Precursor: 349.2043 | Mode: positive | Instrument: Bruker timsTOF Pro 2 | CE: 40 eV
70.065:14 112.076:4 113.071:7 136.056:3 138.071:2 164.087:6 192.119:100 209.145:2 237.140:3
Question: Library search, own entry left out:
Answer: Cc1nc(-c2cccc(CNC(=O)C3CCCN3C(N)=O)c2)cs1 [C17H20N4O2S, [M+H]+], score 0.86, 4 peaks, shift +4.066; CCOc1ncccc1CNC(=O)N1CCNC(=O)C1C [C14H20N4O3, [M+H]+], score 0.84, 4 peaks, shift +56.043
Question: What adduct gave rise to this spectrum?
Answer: [M+H]+
Question: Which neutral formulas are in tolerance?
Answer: C19H29N2O2P (+1.0 ppm), C18H25FN4O2 (+2.5 ppm), C18H33FOS2 (+3.8 ppm), C19H34Cl2O (-4.7 ppm), C11H22F2N10O (+6.9 ppm); 33 CHNOPSFCl formulas within 10 ppm
Question: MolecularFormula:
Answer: C18H25FN4O2
Question: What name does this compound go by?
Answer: (2S)-N2-[1-(2-fluoro-5-methylphenyl)piperidin-3-yl]pyrrolidine-1,2-dicarboxamide
Question: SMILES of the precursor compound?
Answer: Cc1ccc(F)c(N2CCCC(NC(=O)C3CCCN3C(N)=O)C2)c1
